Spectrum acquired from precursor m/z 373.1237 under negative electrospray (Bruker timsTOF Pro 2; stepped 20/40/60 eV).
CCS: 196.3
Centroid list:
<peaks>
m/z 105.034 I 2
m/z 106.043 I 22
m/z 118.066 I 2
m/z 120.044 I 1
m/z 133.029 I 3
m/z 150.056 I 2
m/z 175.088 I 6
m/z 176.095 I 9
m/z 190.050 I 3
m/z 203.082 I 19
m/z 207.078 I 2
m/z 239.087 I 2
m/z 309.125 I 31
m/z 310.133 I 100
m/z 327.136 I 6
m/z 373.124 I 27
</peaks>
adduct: [M-H]-
neutral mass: 374.1300
precursor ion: C19H21N2O4S-
formula: C19H22N2O4S
smiles: CS(=O)Cc1ccc(CNC(=O)CNC(=O)Cc2ccc(O)cc2)cc1
name: 2-[2-(4-hydroxyphenyl)acetamido]-N-{[4-(methanesulfinylmethyl)phenyl]methyl}acetamide
